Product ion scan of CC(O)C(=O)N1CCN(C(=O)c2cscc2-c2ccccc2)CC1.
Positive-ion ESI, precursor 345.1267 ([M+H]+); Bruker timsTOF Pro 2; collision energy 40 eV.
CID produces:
Big peaks (> 30 %): [187.0220]
Mid-size peaks (5–30 %): [115.0549 159.0272]
